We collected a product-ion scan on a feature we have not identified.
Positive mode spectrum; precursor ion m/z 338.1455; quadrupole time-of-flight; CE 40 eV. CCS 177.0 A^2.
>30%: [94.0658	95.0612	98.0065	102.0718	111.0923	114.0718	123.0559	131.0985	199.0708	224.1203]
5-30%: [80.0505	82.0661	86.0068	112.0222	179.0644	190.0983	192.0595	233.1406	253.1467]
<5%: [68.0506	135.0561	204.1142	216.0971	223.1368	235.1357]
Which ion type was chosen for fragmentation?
[M+H]+
State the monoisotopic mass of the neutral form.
337.1373
Give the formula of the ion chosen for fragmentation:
C15H21FN5OS+
Annotated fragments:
233.1406 C12H17N4O+; 224.1203 C11H15FN3O+; 199.0708 C9H12FN2S+; 131.0985 C6H12FN2+; 123.0559 C6H7N2O+; 114.0718 C6H9FN+; 111.0923 C6H11N2+; 102.0718 C5H9FN+
Any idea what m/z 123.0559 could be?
C6H7N2O+
Q: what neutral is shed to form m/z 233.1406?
C3H4FNS
What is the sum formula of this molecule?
C15H20FN5OS
What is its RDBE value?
8
Detected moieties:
amide; tertiary amine; pyrrolidine; pyrazole; thiazole
Structure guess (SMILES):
Cc1cc(CC(=O)NCC2CC(F)CN2Cc2nccs2)n[nH]1
Library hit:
N-{[(2S,4S)-4-fluoro-1-[(1,3-thiazol-2-yl)methyl]pyrrolidin-2-yl]methyl}-2-(5-methyl-1H-pyrazol-3-yl)acetamide
